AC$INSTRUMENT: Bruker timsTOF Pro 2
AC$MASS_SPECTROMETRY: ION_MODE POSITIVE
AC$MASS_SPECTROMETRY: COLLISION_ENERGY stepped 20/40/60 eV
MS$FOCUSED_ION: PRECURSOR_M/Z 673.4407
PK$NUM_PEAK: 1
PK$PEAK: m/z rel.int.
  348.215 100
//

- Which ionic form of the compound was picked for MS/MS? [2M+Na]+
- Neutral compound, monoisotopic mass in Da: 325.2253
- Determine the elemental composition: C18H31NO4
- Which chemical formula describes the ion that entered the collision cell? C36H62N2NaO8+
- Annotated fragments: 348.215 C18H31NNaO4+
